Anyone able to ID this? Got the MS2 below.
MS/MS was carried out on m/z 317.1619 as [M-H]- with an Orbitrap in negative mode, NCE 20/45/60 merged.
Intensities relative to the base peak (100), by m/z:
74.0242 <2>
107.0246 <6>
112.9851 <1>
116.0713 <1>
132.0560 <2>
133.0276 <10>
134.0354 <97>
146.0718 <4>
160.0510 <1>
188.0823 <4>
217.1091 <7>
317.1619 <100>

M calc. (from [M-H]-): 317.1619 + 1.0073 = 318.1692 Da
Within 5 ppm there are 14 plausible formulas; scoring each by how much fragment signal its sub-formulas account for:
C16H22N4O3 0.0 ppm, 99%
C10H23N8O2P +3.2 ppm, 95%
C9H19FN10O2 +4.8 ppm, 93%
Result: C16H22N4O3 explains the most MS/MS signal at 0.0 ppm, RDBE 8.
Working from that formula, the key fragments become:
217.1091 C11H13N4O-, loss of C5H8O2
188.0823 C10H10N3O-, loss of C6H11NO2
146.0718 C8H8N3-, loss of C8H13NO3
134.0354 C6H4N3O-, loss of C10H17NO2
133.0276 C6H3N3O-, loss of C10H18NO2
Identified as CCCOCC(=O)N1CCC(n2c(=O)[nH]c3cccnc32)CC1 (molecular formula C16H22N4O3).
